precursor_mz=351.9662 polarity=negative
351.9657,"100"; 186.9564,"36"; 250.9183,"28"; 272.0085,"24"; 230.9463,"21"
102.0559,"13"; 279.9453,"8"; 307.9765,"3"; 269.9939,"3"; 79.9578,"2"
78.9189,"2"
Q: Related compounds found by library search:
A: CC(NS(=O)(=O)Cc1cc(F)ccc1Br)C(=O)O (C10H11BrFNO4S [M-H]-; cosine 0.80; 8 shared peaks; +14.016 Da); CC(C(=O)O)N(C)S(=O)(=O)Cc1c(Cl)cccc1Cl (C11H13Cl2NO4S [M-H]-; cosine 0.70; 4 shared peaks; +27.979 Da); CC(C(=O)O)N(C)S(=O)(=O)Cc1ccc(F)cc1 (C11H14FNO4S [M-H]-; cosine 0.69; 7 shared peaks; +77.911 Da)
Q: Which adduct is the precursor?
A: [M-H]-
Q: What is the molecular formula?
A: C11H13BrFNO4S
Q: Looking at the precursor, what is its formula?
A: C11H12BrFNO4S-
Q: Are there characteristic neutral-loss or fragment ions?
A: 78.9189 = bromide
Q: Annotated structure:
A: CC(C(=O)O)N(C)S(=O)(=O)Cc1ccc(Br)c(F)c1
Q: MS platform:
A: Bruker timsTOF Pro 2
Q: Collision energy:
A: 20 eV
Q: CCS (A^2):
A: 164.8
